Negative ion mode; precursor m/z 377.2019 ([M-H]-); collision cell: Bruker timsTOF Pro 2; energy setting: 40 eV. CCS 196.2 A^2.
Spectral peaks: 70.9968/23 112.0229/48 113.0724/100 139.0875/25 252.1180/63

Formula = C19H30N4O2S
Smiles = Cc1nc(C)c(C(C)NC(=O)C2CCCN2C(=O)NC2CCCCC2)s1
